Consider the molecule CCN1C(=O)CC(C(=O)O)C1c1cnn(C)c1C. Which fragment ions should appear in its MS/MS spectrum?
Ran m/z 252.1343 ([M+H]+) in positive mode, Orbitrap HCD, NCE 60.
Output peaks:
42.034	13
44.013	17
56.049	60
84.080	100
94.065	24
97.076	49
107.060	27
108.080	19
109.076	20
133.076	29
135.091	65
161.071	10
